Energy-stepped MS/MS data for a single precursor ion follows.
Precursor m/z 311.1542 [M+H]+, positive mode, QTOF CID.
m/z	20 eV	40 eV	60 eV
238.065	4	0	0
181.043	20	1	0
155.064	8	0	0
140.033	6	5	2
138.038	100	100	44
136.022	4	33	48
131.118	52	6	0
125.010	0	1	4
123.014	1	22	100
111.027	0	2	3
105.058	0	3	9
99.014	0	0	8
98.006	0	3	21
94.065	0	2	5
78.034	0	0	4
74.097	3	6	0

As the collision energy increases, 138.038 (C7H8NS+) gives way to 123.014 (C6H5NS+) as the dominant ion.
- Identify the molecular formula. C14H22N4O2S
- Top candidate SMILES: CC(C)CNC(=O)CNC(=O)NC(c1nccs1)C1CC1
